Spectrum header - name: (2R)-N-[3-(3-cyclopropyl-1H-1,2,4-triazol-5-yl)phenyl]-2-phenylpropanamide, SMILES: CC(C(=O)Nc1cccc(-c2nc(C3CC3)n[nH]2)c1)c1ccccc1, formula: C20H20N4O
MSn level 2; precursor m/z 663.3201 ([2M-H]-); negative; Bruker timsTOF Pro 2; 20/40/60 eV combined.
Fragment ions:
high [30-100%]: 331.156
mid [5-30%]: 225.074
